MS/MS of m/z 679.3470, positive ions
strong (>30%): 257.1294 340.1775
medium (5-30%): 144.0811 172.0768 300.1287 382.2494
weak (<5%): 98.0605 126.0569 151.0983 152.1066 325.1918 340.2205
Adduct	[2M+H]+
Formula	C18H21N5O2
Precursor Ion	C36H43N10O4+
Groups	amide, benzene ring, indole, pyrazole
Smiles	Cc1cn(CC(=O)NCCCC(=O)Nc2cn[nH]c2)c2ccccc12
Instrument	Bruker timsTOF Pro 2
Collision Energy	stepped 20/40/60 eV
Ccs	254.9
